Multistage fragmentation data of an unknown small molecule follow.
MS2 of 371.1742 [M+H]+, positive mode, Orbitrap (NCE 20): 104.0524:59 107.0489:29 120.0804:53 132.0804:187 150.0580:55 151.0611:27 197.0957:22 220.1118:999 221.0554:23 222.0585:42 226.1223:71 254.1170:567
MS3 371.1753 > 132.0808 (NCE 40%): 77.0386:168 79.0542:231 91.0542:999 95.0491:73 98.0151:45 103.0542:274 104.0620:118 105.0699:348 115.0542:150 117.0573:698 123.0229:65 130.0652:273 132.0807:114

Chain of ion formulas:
C24H23N2O2+ -(C15H13NO2)-> C9H10N+
- MolecularFormula: C24H22N2O2
- Identify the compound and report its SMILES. O=C(COc1ccccc1)NCC(c1ccccc1)c1c[nH]c2ccccc12
